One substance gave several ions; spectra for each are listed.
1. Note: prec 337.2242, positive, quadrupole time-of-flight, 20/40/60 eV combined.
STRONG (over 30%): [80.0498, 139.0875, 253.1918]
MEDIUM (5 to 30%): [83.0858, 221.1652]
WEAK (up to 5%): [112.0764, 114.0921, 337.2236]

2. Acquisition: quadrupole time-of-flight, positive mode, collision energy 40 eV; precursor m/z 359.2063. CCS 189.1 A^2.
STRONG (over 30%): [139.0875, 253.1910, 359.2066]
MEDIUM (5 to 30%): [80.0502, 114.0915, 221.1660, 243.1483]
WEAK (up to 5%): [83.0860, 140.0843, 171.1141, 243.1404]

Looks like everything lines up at 336.2169 from 337.2242 as [M+H]+, 336.2171 from 359.2063 as [M+Na]+ neutral.
formula	C17H28N4O3
fragments	from the [M+Na]+ precursor, 253.1910 C14H25N2O2+; 221.1660 C13H21N2O+; 139.0875 C7H11N2O+; 114.0915 C6H12NO+; 80.0502 C5H6N+
smiles	COC1CC(c2nnc(C)o2)N(CC(=O)N(C)C2CCCCC2)C1
